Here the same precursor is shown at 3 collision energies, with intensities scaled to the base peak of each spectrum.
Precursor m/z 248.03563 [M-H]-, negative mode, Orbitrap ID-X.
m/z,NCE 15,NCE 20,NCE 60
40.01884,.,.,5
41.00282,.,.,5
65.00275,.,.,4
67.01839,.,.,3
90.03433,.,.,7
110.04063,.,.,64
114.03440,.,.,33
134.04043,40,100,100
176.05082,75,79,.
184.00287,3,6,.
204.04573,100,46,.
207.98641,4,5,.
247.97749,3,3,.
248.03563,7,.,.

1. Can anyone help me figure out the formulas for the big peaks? 204.04573 C11H7FNO2-; 176.05082 C10H7FNO-; 110.04063 C6H5FN-
2. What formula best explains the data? C12H8FNO4
3. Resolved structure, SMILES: O=C(O)c1coc(C(=O)Nc2cccc(F)c2)c1
